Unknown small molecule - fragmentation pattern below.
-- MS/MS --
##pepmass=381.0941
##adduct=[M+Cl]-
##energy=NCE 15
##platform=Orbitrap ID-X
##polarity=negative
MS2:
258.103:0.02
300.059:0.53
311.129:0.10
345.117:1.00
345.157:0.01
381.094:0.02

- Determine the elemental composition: C20H18N4S
- Identify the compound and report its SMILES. CCNC(=S)Nc1ccc(-c2nccc3c2[nH]c2ccccc23)cc1
